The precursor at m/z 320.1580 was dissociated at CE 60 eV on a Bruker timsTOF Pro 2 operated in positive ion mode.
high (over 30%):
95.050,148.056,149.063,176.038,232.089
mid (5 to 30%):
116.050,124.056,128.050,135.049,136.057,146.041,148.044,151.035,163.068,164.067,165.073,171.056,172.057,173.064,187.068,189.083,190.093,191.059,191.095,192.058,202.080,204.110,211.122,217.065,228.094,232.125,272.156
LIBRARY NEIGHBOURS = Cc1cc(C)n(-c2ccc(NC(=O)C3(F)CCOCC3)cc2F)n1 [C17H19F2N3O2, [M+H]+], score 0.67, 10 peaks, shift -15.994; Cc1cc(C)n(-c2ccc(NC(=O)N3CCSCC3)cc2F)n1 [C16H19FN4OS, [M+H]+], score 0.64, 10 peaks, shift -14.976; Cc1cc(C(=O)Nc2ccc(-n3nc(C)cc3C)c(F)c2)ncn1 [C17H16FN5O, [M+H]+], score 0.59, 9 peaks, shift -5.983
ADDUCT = [M+H]+
NEUTRAL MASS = 319.1496
CANDIDATE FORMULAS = C9H21ClF3N7 (+2.6 ppm), C17H19F2N3O (+3.5 ppm), C14H26ClN3OS (+6.9 ppm), C16H21N3O4 (-7.8 ppm), C9H21N9O2S (-9.9 ppm); 30 CHNOPSFCl formulas within 10 ppm
FORMULA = C17H19F2N3O
FRAGMENTS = 232.089 C12H11FN3O+; 189.083 C11H10FN2+; 128.050 C6H7FNO+; 116.050 C5H7FNO+; 95.050 C6H7O+
NAME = N-[4-(3,5-dimethyl-1H-pyrazol-1-yl)-3-fluorophenyl]-1-fluorocyclopentane-1-carboxamide
SMILES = Cc1cc(C)n(-c2ccc(NC(=O)C3(F)CCCC3)cc2F)n1
